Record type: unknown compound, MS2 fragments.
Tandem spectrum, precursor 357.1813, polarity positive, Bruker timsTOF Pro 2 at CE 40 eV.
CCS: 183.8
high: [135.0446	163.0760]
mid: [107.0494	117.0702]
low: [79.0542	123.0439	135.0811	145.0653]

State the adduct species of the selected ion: [M+H]+
Anyone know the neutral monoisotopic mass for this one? 356.1736
Write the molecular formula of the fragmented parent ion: C20H25N2O4+
What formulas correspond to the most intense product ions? 163.0760 C10H11O2+; 135.0446 C8H7O2+; 107.0494 C7H7O+
Give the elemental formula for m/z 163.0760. C10H11O2+
What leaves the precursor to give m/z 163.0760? C10H14N2O2
What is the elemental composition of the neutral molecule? C20H24N2O4
Rings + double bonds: 10
Detected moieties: amide, secondary amine, benzene ring, piperidine, furan
Best-matching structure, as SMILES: O=C(c1ccoc1)N1CCC(NCc2cccc3c2OCCCO3)CC1
